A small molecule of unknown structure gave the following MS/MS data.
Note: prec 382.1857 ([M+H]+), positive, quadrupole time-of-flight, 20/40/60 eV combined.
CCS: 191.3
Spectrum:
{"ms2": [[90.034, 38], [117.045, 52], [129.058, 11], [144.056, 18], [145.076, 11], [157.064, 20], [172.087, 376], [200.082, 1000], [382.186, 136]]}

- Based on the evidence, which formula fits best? C18H22F3N5O
- Predicted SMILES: CCc1nc(-c2ccc(C(=O)N3CCCN(CC(F)(F)F)CC3)cc2)n[nH]1
- Identify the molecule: 1-[4-(5-ethyl-1H-1,2,4-triazol-3-yl)benzoyl]-4-(2,2,2-trifluoroethyl)-1,4-diazepane
